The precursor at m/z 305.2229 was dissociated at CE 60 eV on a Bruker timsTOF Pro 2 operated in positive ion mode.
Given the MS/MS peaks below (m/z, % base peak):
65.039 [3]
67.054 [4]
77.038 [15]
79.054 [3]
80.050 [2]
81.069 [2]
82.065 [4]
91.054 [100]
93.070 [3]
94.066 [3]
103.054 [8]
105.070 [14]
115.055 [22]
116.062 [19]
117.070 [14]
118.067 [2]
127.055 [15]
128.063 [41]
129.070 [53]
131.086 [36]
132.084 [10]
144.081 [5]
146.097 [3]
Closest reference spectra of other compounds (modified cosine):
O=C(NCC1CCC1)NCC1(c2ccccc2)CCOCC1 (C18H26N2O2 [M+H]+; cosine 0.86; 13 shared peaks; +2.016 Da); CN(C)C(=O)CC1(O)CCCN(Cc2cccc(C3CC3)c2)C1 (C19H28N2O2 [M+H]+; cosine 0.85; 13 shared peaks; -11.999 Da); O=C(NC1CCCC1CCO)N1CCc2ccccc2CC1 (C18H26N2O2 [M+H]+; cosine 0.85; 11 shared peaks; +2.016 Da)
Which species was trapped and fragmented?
[M+H]+
Anyone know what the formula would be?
C18H28N2O2
Main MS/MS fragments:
129.070 C10H9+, 128.063 C10H8+, 91.054 C7H7+
Identify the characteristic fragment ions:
91.054 = benzyl/tropylium, 77.038 = phenyl
Which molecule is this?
1-{3-[(3R,4R)-3-(aminomethyl)-4-phenylpyrrolidin-1-yl]-2-hydroxypropyl}cyclobutan-1-ol
Proposed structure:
NCC1CN(CC(O)CC2(O)CCC2)CC1c1ccccc1
